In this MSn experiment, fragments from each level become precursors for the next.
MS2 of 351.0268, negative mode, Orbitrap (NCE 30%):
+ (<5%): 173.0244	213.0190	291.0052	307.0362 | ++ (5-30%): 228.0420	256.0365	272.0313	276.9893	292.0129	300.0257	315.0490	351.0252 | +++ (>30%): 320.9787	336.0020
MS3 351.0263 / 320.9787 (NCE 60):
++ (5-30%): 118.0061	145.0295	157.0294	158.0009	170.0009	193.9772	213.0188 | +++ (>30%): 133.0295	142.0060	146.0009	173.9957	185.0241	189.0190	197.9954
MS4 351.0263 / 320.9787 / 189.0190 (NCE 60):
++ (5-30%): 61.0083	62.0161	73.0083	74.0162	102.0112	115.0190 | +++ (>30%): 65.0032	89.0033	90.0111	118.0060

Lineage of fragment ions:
C16H12ClO7-, minus C2H6 gives C14H6ClO7-, minus C4HClO3 gives C10H5O4-
Ionization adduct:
[M-H]-
Which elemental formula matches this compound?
C16H13ClO7
Connectivity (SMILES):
COC1=C(Cl)C(C)(O)c2c(oc(=O)c3c(O)cc(OC)cc23)C1=O
Putative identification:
(1R)-2-chloro-1,7-dihydroxy-3,9-dimethoxy-1-methylbenzo[c]chromene-4,6-dione
